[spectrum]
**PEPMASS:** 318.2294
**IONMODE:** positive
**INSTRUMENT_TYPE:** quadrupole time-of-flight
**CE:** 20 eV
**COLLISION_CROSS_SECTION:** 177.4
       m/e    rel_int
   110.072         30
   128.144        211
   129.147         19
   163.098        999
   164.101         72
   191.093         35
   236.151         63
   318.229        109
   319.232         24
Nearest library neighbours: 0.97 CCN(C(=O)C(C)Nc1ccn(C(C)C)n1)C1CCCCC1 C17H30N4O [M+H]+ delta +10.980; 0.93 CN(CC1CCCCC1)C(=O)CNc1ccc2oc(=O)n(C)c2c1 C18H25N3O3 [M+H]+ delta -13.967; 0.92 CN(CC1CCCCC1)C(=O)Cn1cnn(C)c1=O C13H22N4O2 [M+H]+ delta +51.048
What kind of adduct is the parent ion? [M+H]+
Determine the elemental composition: C17H27N5O
Q: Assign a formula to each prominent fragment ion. 236.151 C11H18N5O+; 191.093 C9H11N4O+; 163.098 C8H11N4+; 128.144 C8H18N+; 110.072 C5H8N3+
Can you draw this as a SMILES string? CCN(C(=O)C(C)Nc1ccn(CCC#N)n1)C1CCCCC1
